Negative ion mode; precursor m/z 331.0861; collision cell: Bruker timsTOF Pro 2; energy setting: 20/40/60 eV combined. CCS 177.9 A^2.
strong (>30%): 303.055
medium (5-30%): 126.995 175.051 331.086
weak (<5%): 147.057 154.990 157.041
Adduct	[M-H]-
Formula	C17H17ClN2O3
Neutral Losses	C2H4 (ethylene) to 303.055
Smiles	CCOc1cc(Cl)ccc1C(=O)NCc1cccc(C(N)=O)c1
